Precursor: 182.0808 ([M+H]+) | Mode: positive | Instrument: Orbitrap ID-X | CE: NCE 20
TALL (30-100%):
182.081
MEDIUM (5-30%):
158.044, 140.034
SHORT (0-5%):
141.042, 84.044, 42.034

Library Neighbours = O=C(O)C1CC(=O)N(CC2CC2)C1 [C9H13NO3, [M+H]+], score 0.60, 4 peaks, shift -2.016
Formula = C9H11NO3
Name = 2-(cyclopropylmethyl)-4-methyl-1,3-oxazole-5-carboxylic acid
Smiles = Cc1nc(CC2CC2)oc1C(=O)O
